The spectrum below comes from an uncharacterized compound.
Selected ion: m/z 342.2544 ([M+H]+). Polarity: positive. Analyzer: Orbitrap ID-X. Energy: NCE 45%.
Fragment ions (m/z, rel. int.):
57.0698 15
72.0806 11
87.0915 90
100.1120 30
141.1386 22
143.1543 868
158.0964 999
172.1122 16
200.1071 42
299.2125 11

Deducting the [M+H]+ adduct from the precursor gives 342.2544 - 1.0073 = 341.2471 Da.
Tolerance 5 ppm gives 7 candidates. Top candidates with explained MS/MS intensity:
C13H33ClFN7 +0.4 ppm, 51%
C21H31N3O +1.2 ppm, 100%
C18H32FN3O2 -2.1 ppm, 50%
Final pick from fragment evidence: C21H31N3O, at +1.2 ppm, RDBE 8.
Assigned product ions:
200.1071 C13H14NO+, loss of C8H18N2
158.0964 C11H12N+, loss of C10H20N2O
143.1543 C8H19N2+, loss of C13H13NO
87.0915 C4H11N2+, loss of C17H21NO
Substructure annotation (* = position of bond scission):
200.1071 *C(=O)CCc1ccc2ccn(CC)c2c1
158.0964 *Cc1ccc2ccn(CC)c2c1
143.1543 *N1CCN(CC(C)C)CC1
87.0915 *N1CCN(*)CC1
Annotated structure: 3-(1-ETHYL-1H-INDOL-6-YL)-1-[4-(2-METHYLPROPYL)PIPERAZIN-1-YL]PROPAN-1-ONE (C21H31N3O), CCn1ccc2ccc(CCC(=O)N3CCN(CC(C)C)CC3)cc21
